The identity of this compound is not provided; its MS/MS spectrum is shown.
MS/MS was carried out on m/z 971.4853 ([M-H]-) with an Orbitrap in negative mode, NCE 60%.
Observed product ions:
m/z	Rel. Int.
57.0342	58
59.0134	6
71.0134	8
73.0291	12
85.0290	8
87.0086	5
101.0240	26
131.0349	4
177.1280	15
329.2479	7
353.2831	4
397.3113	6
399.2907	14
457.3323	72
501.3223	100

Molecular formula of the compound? C48H76O20
Enter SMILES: C=C(C)C1CCC2(C(=O)OC3OC(COC4OC(CO)C(OC5OC(C)C(O)C(O)C5O)C(O)C4O)C(O)C(O)C3O)CCC3(C)C(CC(O)C4C5(C)C(CC(=O)O)OC(C)(C)C5CCC43C)C12
Proper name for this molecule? Isochiisanoside
Name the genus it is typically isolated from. Eleutherococcus
